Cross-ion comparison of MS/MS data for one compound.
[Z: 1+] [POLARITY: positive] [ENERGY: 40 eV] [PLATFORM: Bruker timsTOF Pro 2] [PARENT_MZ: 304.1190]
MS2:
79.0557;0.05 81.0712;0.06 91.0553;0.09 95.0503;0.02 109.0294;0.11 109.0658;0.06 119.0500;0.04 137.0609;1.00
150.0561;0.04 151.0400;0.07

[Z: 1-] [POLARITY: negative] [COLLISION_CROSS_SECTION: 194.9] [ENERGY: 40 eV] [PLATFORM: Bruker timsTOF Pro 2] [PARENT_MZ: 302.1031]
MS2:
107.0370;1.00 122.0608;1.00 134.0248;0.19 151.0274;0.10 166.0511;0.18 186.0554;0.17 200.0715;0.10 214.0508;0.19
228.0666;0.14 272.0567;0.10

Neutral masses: 303.1117 from 304.1190 as [M+H]+; 303.1104 from 302.1031 as [M-H]-.
1. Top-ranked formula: C16H17NO5
2. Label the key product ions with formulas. from the [M-H]- precursor, 214.0508 C12H8NO3-; 186.0554 C11H8NO2-; 166.0511 C8H8NO3-; 134.0248 C7H4NO2-; 122.0608 C7H8NO-
3. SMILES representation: CCCc1occc1C(=O)Nc1ccc(C(=O)O)c(OC)c1
